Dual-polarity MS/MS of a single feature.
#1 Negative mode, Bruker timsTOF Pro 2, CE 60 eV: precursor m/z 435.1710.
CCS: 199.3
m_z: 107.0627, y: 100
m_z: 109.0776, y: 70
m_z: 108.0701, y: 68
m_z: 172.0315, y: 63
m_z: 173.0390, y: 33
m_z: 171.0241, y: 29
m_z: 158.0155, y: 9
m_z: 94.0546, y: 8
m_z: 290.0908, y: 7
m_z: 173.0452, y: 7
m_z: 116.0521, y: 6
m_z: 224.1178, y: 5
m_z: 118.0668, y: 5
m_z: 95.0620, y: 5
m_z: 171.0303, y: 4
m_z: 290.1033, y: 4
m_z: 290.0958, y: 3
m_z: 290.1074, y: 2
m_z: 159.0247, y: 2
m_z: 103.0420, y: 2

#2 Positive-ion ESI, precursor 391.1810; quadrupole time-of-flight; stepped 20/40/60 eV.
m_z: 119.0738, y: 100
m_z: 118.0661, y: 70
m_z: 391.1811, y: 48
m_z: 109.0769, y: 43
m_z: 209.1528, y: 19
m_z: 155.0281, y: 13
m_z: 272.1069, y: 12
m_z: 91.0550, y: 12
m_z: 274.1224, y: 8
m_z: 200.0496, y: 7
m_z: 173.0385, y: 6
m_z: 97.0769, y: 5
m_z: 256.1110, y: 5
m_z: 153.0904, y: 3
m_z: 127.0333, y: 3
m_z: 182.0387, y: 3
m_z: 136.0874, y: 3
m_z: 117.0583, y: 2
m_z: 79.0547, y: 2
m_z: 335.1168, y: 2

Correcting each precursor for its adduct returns 390.1728 from 435.1710 as [M+HCOO]-, 390.1737 from 391.1810 as [M+H]+.
{"formula": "C19H26N4O3S", "fragments": "from the [M+H]+ precursor, 155.0281 C6H7N2OS+; 119.0738 C8H9N+; 118.0661 C8H8N+; 109.0769 C6H9N2+; 91.0550 C7H7+", "smiles": "CCC(C)NC(=O)Cn1nc(C)c(S(=O)(=O)N2CCc3ccccc32)c1C"}
